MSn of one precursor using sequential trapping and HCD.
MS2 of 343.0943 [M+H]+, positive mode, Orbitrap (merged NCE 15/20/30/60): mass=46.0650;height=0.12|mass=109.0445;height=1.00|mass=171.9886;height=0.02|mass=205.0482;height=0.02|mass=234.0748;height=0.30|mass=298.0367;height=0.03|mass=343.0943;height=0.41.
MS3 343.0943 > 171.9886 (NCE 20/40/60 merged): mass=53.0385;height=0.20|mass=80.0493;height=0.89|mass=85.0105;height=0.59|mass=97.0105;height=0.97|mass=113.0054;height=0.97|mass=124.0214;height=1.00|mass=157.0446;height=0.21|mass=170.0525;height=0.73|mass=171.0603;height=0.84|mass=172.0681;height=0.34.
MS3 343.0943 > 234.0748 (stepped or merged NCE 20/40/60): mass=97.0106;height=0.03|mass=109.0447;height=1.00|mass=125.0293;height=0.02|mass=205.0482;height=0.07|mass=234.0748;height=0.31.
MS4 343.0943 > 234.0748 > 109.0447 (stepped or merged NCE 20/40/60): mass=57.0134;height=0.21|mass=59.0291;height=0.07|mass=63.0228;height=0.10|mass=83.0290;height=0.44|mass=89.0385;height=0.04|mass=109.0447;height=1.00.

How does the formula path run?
C15H20FN2O2S2+ -(C9H14FNO)-> C6H6NOS2+
Formula: C15H19FN2O2S2
Smiles: CN(C)C(CNS(=O)(=O)Cc1ccc(F)cc1)c1ccsc1
